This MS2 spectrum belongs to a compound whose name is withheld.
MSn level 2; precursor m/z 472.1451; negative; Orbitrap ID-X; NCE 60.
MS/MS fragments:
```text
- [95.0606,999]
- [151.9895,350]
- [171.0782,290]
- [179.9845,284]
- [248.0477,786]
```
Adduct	[M+Cl]-
Formula	C24H27N3O3S
Groups	amide, lactam, thioether, benzene ring
Smiles	Cc1cccc(C)c1NC(=O)CC1SC(=Nc2ccccc2)N(CC2CCCO2)C1=O
